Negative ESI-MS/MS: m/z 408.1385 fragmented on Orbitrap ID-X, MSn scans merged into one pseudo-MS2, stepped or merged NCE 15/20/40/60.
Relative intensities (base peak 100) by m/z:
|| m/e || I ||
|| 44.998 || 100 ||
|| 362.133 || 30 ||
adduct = [M+HCOO]-
neutral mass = 363.1405
formula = C21H21N3OS
neutral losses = CH2O2 (formic acid from the adduct) to 362.133
smiles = CCC(C(=O)Nc1cccc(-c2cn3c(n2)SCC3)c1)c1ccccc1
